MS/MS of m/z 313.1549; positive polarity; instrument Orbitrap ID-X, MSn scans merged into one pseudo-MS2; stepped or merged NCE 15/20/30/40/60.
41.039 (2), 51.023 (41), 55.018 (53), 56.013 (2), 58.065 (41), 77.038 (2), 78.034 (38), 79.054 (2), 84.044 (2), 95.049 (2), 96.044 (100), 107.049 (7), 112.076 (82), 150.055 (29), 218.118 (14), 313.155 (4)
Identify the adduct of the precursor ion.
[M+H]+
Give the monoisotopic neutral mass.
312.1474
Elemental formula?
C18H20N2O3
Identify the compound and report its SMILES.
CC1CN(C(=O)CCn2ccccc2=O)Cc2ccccc2O1
